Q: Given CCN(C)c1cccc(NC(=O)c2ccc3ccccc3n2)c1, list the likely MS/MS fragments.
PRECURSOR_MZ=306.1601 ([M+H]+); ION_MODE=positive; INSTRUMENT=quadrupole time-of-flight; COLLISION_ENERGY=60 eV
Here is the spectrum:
77.040 (39) [C6H5+]; 101.040 (82) [C8H5+]; 102.046 (101) [C8H6+]
128.050 (1000) [C9H6N+]; 129.058 (480) [C9H7N+]; 134.048 (47)
147.056 (174) [C8H7N2O+]; 148.063 (101) [C8H8N2O+]; 149.071 (35) [C8H9N2O+]
233.097 (40); 248.119 (50) [C16H14N3+]
CCS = 182.4
